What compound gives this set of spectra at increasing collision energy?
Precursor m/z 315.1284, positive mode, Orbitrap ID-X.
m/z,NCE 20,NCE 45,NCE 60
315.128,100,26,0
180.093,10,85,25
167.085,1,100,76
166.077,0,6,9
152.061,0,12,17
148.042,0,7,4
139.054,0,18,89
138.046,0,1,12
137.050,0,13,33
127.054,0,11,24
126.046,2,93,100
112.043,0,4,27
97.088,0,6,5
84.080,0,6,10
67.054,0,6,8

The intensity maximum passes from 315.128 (C13H20FN4O2S+) at low energy to 126.046 (C5H5FN3+) at high energy.
Adduct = [M+H]+
Fragments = 180.093 C9H11FN3+, 152.061 C7H7FN3+, 138.046 C6H5FN3+, 137.050 C7H6FN2+, 126.046 C5H5FN3+, 84.080 C5H10N+
Formula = C13H19FN4O2S
Smiles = CN(C1CCCN(c2ncncc2F)C1)S(=O)(=O)C1CC1
